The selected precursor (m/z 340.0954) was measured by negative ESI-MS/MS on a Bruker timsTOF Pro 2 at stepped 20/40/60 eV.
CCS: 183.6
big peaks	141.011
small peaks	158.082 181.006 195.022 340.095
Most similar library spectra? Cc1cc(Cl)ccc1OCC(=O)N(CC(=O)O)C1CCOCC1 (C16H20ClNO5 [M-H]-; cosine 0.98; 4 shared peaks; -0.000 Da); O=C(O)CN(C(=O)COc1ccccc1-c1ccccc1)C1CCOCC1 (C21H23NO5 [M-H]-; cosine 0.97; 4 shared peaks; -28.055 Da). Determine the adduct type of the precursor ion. [M-H]-. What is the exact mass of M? 341.1030. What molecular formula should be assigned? C16H20ClNO5. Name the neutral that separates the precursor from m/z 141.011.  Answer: C9H13NO4. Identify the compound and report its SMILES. Cc1c(Cl)cccc1OCC(=O)N(CC(=O)O)C1CCOCC1.
